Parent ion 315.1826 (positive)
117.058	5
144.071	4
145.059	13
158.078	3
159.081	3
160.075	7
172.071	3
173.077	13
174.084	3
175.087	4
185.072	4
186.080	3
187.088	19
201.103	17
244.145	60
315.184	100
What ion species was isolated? [M+H]+
What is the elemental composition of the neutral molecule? C17H22N4O2
Label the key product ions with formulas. 244.145 C14H18N3O+, 201.103 C12H13N2O+, 187.088 C11H11N2O+, 160.075 C10H10NO+, 117.058 C8H7N+
What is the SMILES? CCNC(=O)N1CCN(c2ccnc3ccc(OC)cc23)CC1
Identified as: N-ethyl-4-(6-methoxyquinolin-4-yl)piperazine-1-carboxamide
Instrument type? Bruker timsTOF Pro 2
Which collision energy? 20/40/60 eV combined
Collision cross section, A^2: 175.3
